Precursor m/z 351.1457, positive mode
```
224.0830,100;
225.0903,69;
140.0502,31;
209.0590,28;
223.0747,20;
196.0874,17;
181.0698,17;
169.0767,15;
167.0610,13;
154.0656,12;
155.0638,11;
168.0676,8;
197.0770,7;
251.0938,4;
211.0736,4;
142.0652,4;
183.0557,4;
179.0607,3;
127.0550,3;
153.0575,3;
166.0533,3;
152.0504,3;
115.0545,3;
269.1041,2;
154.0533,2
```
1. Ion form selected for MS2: [M+H]+
2. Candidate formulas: C19H18N4O3 (+1.5 ppm), C9H24F2N6O2S2 (+4.0 ppm), C15H26O7S (-4.3 ppm), C19H23FO3S (+9.2 ppm); 76 CHNOPSFCl formulas within 10 ppm
3. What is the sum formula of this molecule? C19H18N4O3
4. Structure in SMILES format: O1CC2C(C1)C2NC(=O)c1cccc(-c2cnc3[nH]c(=O)n(C)c3c2)c1
5. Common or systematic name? 3-{1-methyl-2-oxo-1H,2H,3H-imidazo[4,5-b]pyridin-6-yl}-N-[(1R,5S,6R)-3-oxabicyclo[3.1.0]hexan-6-yl]benzamide
6. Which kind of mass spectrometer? Bruker timsTOF Pro 2
7. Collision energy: 60 eV
8. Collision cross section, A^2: 200.7
